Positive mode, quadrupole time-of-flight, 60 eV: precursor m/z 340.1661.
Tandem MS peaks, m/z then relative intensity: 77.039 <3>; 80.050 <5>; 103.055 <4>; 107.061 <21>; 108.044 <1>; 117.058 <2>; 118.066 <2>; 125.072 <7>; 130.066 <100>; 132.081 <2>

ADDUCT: [M+H]+
FORMULA: C19H21N3O3
NAME: 3-(1-acetyl-2,3-dihydro-1H-indol-3-yl)-N-[4-(hydroxymethyl)pyridin-3-yl]propanamide
SMILES: CC(=O)N1CC(CCC(=O)Nc2cnccc2CO)c2ccccc21
